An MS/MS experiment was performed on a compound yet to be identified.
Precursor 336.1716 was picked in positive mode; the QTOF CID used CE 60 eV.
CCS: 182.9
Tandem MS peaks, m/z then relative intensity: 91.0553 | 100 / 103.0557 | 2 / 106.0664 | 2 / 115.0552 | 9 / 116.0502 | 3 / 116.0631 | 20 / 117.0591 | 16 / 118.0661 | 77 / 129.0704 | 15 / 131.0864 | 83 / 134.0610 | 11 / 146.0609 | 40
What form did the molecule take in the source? [M+H]+
From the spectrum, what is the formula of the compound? C20H21N3O2
Which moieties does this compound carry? lactam; urea; benzene ring
What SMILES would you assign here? C(NC(=O)NC1CCCc2ccccc21)c1ccc2c(c1)CC(=O)N2
Any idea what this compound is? 3-[(2-oxo-2,3-dihydro-1H-indol-5-yl)methyl]-1-[(1R)-1,2,3,4-tetrahydronaphthalen-1-yl]urea
